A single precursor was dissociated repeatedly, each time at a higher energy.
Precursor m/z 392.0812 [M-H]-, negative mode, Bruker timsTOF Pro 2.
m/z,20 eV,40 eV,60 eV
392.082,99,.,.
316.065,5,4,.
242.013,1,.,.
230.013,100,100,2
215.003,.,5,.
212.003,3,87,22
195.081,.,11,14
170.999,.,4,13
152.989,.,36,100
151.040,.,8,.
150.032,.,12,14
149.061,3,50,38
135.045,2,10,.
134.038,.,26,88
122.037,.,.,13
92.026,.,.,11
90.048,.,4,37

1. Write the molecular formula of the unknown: C18H19NO7S
2. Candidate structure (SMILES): COC(=O)c1ccc(OC)c(S(=O)(=O)NCCc2ccc(C(=O)O)cc2)c1
